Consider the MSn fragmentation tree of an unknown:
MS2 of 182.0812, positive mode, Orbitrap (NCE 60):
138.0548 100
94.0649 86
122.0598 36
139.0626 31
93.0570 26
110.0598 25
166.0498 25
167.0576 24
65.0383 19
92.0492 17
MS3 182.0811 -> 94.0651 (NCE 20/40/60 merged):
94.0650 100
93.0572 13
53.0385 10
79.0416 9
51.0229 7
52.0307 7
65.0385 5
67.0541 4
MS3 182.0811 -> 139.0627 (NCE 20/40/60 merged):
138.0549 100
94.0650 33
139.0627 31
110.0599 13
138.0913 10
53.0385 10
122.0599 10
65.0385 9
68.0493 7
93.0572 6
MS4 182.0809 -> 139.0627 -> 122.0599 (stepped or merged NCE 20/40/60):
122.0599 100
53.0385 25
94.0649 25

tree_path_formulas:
C9H12NO3+ -(C3H4O3)-> C6H8N+
C9H12NO3+ -(C2H3O)-> C7H9NO2+ -(HO)-> C7H8NO+
1. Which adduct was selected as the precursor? [M+H]+
2. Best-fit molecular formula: C9H11NO3
3. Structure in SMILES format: CCc1cc(C(=O)O)cn(C)c1=O
4. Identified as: 5-ethyl-1-methyl-6-oxo-1,6-dihydropyridine-3-carboxylic acid
